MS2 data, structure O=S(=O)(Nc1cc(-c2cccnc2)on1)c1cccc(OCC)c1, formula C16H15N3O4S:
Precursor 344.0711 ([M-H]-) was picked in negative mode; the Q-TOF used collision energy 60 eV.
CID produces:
90.035 [35] | 92.028 [999] | 108.023 [81] | 109.032 [32] | 117.047 [23] (C7H5N2-) | 117.058 [24] |
118.029 [34] | 121.066 [386] (C8H9O-) | 139.995 [50] | 171.982 [22] | 185.025 [25] | 185.029 [31] (C8H9O3S-)
CCS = 181.5
